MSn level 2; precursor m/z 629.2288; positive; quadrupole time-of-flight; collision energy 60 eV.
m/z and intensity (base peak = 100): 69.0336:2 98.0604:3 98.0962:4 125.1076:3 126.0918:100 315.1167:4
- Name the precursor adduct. [2M+H]+
- Calculate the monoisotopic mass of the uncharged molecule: 314.1100
- Write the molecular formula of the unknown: C14H19FN2O3S
- Ion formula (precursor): C28H39F2N4O6S2+
- Connectivity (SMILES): Cc1ccc(S(=O)(=O)NC(C)CN2CCCC2=O)c(F)c1
- What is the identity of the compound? 2-fluoro-4-methyl-N-[1-(2-oxopyrrolidin-1-yl)propan-2-yl]benzene-1-sulfonamide
